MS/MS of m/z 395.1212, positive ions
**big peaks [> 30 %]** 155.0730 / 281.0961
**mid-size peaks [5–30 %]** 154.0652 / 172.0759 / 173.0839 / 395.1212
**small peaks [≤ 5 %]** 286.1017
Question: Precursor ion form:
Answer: [M+H]+
Question: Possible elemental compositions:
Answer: C11H28Cl2N6OS2 (-1.0 ppm), C17H22N4O3S2 (+1.5 ppm), C22H16F6 (-4.3 ppm); 98 CHNOPSFCl formulas within 5 ppm
Question: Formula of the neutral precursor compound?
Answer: C17H22N4O3S2
Question: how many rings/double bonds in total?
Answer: 9
Question: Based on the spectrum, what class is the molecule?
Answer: Phenylpyrrolidines
Question: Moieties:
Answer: amide, aniline nitrogen, sulfonamide, benzene ring, pyrrolidine, thiazole
Question: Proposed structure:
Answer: Cc1cnc(NC(=O)c2cc(S(=O)(=O)N(C)C)ccc2N2CCCC2)s1
Question: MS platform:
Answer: Orbitrap ID-X
Question: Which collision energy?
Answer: stepped or merged NCE 20/30/60
